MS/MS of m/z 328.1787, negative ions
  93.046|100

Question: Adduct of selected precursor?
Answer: [M-H]-
Question: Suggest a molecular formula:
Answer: C17H23N5O2
Question: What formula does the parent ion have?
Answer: C17H22N5O2-
Question: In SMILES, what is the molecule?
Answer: CCn1cc(C2OCCCC2CNC(=O)c2cncnc2C)cn1
Question: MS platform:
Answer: Bruker timsTOF Pro 2
Question: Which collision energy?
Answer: 60 eV
Question: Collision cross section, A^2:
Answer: 181.7
